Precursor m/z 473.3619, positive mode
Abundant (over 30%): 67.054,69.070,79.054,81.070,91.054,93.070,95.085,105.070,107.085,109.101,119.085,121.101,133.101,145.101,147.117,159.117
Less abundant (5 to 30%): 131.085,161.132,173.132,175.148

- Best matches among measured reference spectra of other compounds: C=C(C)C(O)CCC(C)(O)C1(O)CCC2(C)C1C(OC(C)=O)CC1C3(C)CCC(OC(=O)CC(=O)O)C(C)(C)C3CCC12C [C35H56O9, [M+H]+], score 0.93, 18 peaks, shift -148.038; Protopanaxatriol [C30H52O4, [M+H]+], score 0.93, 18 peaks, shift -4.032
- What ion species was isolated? [M+H]+
- Anyone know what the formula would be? C30H48O4
- The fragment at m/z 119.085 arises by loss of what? C21H38O4
- Which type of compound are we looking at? Lipids and lipid-like molecules > Steroids and steroid derivatives > Cucurbitacins
- Inferred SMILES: CC(C(O)C=CC(C)(C)O)C1CCC2(C)C3C(=O)C=C4C(CCC(O)C4(C)C)C3(C)CCC12C
- Instrument: Orbitrap ID-X
- CE: 60% (normalized)
